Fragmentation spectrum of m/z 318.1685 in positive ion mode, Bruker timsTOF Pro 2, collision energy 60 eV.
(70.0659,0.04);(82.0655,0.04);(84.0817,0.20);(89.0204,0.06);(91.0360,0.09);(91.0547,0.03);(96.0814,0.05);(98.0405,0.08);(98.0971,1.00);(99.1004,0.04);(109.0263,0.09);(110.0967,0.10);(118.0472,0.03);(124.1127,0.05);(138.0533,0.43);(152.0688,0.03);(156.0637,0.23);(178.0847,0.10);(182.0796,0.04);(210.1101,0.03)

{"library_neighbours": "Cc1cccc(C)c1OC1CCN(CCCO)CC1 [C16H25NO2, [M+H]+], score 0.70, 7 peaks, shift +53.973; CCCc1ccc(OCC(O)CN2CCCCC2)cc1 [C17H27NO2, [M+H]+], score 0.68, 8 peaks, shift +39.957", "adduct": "[M+H]+", "formula": "C16H22F3NO2", "fragments": "156.0637 C5H9F3NO+, 138.0533 C5H7F3N+, 98.0971 C6H12N+", "smiles": "Cc1ccc(OC2CCN(CC(O)CC(F)(F)F)CC2)cc1"}
